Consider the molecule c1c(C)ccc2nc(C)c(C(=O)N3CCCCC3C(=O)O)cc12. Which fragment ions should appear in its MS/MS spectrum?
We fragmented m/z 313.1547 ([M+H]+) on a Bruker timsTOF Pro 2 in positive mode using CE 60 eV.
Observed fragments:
**INTENSE, over 30%** 128.0626 129.0703 141.0580 156.0814 158.0970
**MODERATE, 5 to 30%** 127.0547 143.0737 154.0660 155.0725 186.0919
